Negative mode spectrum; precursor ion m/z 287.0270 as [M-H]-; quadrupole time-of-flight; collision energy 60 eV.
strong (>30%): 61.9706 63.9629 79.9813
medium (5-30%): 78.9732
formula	C11H13ClN2O3S
smiles	NS(=O)(=O)C1CCN(C(=O)c2ccc(Cl)cc2)C1
name	1-(4-chlorobenzoyl)pyrrolidine-3-sulfonamide
